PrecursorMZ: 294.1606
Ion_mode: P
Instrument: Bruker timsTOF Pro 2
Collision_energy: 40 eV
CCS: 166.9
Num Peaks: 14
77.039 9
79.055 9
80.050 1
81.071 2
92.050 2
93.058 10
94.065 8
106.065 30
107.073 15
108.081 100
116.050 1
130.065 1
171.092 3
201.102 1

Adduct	[M+H]+
Formula	C18H19N3O
Fragments	108.081 C7H10N+; 107.073 C7H9N+; 106.065 C7H8N+; 94.065 C6H8N+; 93.058 C6H7N+; 79.055 C6H7+; 77.039 C6H5+
Diagnostic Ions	77.039 = phenyl
Rdbe	11
Smiles	Cc1cncc(CN2CCOC(c3cccc(C#N)c3)C2)c1
